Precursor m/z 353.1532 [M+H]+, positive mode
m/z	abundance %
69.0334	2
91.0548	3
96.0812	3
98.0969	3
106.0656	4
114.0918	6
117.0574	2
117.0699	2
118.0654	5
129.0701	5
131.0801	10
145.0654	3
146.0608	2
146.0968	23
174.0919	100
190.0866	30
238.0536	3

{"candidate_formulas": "C17H24N2O4S (+0.7 ppm), C23H19F3 (+5.8 ppm), C10H24F3N4O4P (-8.0 ppm), C13H20N8O2S (+8.3 ppm); 68 CHNOPSFCl formulas within 10 ppm", "formula": "C17H24N2O4S", "fragments": "174.0919 C11H12NO+, 146.0968 C10H12N+, 114.0918 C6H12NO+", "groups": "lactam; alcohol; sulfonamide; benzene ring; pyrrolidine", "smiles": "Cc1cc(N2CCCC2=O)ccc1S(=O)(=O)N1CC(C)C(CO)C1", "instrument": "Bruker timsTOF Pro 2", "collision_energy": "40 eV", "ccs": "183.2"}
